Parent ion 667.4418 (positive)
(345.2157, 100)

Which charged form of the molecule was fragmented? [2M+Na]+. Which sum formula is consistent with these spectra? C18H30N2O3. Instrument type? Bruker timsTOF Pro 2. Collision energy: 60 eV. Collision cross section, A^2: 265.6.
